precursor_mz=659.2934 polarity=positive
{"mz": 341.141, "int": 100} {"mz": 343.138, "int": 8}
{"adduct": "[2M+Na]+", "neutral_mass": "318.1514", "formula": "C16H22N4OS", "precursor_ion": "C32H44N8NaO2S2+", "instrument": "Bruker timsTOF Pro 2", "collision_energy": "60 eV", "ccs": "254.6"}
